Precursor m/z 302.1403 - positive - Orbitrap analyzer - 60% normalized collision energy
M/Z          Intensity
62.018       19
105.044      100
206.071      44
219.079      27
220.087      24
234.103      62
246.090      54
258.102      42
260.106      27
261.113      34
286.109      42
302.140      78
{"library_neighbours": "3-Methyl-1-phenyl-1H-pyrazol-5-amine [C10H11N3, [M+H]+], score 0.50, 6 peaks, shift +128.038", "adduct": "[M+H]+", "candidate_formulas": "C18H15N5 (+0.9 ppm), C12H22F3NO2S (+2.3 ppm), C10H25ClN3O3P (+2.7 ppm); 15 CHNOPSFCl formulas within 5 ppm", "formula": "C18H15N5", "fragments": "286.109 C17H12N5+, 206.071 C13H8N3+", "groups": "benzene ring; pyridine; pyrazole; pyrimidine", "smiles": "c1ccc2c(-n3nc(C)cc3C)nc(-c3cccnc3)nc2c1"}
